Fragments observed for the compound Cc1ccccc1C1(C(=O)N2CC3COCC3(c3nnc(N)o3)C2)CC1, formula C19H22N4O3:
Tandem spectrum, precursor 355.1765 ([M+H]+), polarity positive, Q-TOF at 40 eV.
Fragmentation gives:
**S [30-100%]** 131.0861 [C10H11+]
**M [5-30%]** 129.0701 [C10H9+] / 91.0548 [C7H7+]
**W [0-5%]** 116.0624 [C9H8+]
